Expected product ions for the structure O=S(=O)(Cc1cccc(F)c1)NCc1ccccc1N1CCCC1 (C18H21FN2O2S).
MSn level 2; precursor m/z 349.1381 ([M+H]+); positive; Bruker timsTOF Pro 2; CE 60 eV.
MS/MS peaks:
160.1125|100% [C11H14N+], 91.0550|86%, 118.0656|85% [C8H8N+], 117.0579|28% [C8H7N+], 158.0969|26% [C11H12N+], 130.0655|19% [C9H8N+], 109.0455|12% [C7H6F+], 144.0812|10% [C10H10N+], 143.0735|10%, 145.0885|7% [C10H11N+], 132.0812|7% [C9H10N+], 106.0655|5% [C7H8N+], 105.0706|4%, 83.0300|2%
CCS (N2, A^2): 176.8
